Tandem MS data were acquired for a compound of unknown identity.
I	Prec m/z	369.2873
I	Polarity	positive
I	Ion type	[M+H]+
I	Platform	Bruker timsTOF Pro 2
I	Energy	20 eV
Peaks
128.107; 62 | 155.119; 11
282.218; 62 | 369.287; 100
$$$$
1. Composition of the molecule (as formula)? C19H36N4O3
2. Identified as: 2-methyl-N-{[1-methyl-4-(morpholin-4-yl)piperidin-4-yl]methyl}-2-(morpholin-4-yl)propanamide
3. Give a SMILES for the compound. C1CN(C(C)(C)C(=O)NCC2(N3CCOCC3)CCN(C)CC2)CCO1
